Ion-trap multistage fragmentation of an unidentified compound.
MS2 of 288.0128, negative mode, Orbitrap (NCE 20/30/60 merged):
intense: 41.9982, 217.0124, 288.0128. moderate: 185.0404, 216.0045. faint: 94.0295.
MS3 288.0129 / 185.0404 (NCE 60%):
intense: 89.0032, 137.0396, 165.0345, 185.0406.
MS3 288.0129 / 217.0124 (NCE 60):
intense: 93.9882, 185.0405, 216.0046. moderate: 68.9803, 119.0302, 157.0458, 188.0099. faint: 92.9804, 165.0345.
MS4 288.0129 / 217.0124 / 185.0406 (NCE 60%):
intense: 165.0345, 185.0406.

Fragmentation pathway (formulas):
C14H7FNO3S-, minus C2HNO2S gives C12H6FO-
C14H7FNO3S-, minus C2HNO2 gives C12H6FOS-, minus S gives C12H6FO-
{"adduct": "[M-H]-", "formula": "C14H8FNO3S", "smiles": "S1C(=O)NC(=O)C1=Cc1ccc(-c2ccc(F)cc2)o1"}
